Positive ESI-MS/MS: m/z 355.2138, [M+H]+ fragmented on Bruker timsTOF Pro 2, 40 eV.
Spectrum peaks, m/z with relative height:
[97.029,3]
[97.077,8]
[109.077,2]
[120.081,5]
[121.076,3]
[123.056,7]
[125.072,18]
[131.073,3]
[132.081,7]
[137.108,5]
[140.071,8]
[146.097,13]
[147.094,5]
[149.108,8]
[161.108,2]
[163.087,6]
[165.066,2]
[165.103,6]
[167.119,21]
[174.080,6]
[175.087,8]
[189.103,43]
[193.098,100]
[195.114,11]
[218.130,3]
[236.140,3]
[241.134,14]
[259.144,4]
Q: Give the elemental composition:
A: C20H26N4O2
Q: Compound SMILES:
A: CCn1ccnc1C1OCCC1C(=O)N1CCN(C)c2ccccc2C1
